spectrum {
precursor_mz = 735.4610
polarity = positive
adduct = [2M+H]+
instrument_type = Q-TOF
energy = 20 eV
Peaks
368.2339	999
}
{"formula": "C22H29N3O2", "fragments": "368.2339 C22H30N3O2+"}
